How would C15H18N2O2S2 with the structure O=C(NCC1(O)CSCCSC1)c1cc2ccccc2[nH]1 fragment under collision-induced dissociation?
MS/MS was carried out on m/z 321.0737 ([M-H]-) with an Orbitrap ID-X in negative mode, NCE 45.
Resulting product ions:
big peaks, > 30 %: 58.995,116.050,185.071,197.071,209.071,215.081,227.082
mid-size peaks, 5–30 %: 159.056,173.071,198.042,213.066,243.059
